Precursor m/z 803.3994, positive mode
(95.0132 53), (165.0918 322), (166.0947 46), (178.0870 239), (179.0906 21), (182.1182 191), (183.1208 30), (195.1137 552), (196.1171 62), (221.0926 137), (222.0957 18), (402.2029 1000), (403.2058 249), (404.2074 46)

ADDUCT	[2M+H]+
NEUTRAL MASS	401.1951
FORMULA	C21H27N3O5
FRAGMENTS	402.2029 C21H28N3O5+, 221.0926 C11H13N2O3+, 195.1137 C10H15N2O2+, 182.1182 C10H16NO2+, 178.0870 C10H12NO2+, 165.0918 C10H13O2+, 95.0132 C5H3O2+
SMILES	COc1ccc(CCNC(=O)NC2CCN(C(=O)c3ccoc3)CC2)cc1OC
INSTRUMENT	Bruker timsTOF Pro 2
COLLISION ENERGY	20/40/60 eV combined
CCS	273.5
